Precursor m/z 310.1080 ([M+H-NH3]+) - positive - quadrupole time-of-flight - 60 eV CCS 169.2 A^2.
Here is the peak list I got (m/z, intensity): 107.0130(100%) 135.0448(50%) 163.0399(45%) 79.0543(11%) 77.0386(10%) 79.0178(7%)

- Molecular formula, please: C18H18N2O4
- 2D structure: NC(=O)C(Cc1ccccc1)NC(=O)c1ccc2c(c1)OCCO2
